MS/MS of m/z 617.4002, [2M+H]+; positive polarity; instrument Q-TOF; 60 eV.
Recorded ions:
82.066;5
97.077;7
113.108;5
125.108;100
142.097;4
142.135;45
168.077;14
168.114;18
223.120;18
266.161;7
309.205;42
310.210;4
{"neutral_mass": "308.1961", "formula": "C14H24N6O2", "fragments": "309.205 C14H25N6O2+, 223.120 C10H15N4O2+, 168.114 C8H14N3O+, 142.135 C7H16N3+, 125.108 C7H13N2+", "name": "1-({1,4-diazabicyclo[2.2.2]octan-2-yl}methyl)-3-[1-(2-methoxyethyl)-1H-pyrazol-4-yl]urea", "smiles": "n1cc(NC(=O)NCC2CN3CCN2CC3)cn1CCOC"}
